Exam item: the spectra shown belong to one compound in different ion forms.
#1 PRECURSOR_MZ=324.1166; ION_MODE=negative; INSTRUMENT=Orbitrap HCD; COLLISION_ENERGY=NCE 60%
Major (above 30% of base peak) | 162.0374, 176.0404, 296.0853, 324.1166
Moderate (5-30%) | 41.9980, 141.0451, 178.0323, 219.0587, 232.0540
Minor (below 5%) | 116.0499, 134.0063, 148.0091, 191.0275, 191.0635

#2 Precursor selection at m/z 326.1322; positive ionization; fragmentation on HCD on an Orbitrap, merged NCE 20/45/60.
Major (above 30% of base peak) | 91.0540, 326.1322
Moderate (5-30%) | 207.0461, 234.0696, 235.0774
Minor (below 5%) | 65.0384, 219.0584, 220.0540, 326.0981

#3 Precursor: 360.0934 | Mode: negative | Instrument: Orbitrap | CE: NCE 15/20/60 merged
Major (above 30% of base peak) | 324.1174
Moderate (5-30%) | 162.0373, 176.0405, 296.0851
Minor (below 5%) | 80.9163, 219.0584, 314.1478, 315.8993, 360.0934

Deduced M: 325.1239 from 324.1166 as [M-H]-; 325.1249 from 326.1322 as [M+H]+; 325.1240 from 360.0934 as [M+Cl]-.
Formula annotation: C18H19N3OS
Interpreted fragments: from the [M+Cl]- precursor, 324.1174 C18H18N3OS-
Structural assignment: Cn1c(NCc2ccccc2)nc2sc3c(c2c1=O)CCCC3
